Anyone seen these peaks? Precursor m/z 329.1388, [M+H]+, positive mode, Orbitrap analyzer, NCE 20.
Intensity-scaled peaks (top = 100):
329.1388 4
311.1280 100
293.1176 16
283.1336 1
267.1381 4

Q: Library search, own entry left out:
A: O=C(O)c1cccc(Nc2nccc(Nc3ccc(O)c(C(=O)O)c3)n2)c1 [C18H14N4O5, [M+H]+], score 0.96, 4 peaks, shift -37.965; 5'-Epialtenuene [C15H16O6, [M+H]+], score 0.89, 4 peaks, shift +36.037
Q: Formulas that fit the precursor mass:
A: C10H22FN4O5P (+1.0 ppm), C19H20O5 (+1.4 ppm), C10H14F2N10O (-1.5 ppm), C20H16N4O (-2.7 ppm); 25 CHNOPSFCl formulas within 5 ppm
Q: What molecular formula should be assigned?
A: C19H20O5
Q: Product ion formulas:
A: 311.1280 C19H19O4+, 293.1176 C19H17O3+, 267.1381 C18H19O2+
Q: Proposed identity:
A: Panglimycin C
Q: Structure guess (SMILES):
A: CC1CC(=O)C2=C(CCC3(O)C2C(=O)c2cccc(O)c2C3O)C1
